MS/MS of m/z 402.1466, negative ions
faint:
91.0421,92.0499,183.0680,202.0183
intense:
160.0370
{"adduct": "[M-H]-", "candidate_formulas": "C18H24F3N3O2S (-0.6 ppm), C15H23ClFN7O3 (+0.9 ppm), C20H22FN3O5 (-1.2 ppm), C21H23F2N3OS (+2.2 ppm); 61 CHNOPSFCl formulas within 5 ppm", "formula": "C18H24F3N3O2S", "smiles": "O=C(NCC1(N2CCSCC2)CCOCC1)Nc1cccc(C(F)(F)F)c1", "instrument": "Orbitrap ID-X", "collision_energy": "60% (normalized)"}
